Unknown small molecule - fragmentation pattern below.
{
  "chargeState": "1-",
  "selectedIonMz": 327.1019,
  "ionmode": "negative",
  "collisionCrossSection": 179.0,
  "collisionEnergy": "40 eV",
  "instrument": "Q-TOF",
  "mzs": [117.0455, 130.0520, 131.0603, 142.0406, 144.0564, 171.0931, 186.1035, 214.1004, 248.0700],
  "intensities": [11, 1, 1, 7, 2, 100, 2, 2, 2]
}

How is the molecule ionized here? [M-H]-. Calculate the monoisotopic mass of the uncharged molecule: 328.1091. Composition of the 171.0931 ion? C11H11N2-. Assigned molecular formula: C17H17ClN4O. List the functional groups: amide; benzene ring; pyridine; imidazole; aryl chloride. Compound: N-[(1S)-1-(1H-1,3-benzodiazol-2-yl)-2-methylpropyl]-3-chloropyridine-4-carboxamide. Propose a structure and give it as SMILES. CC(C)C(NC(=O)c1ccncc1Cl)c1nc2ccccc2[nH]1.
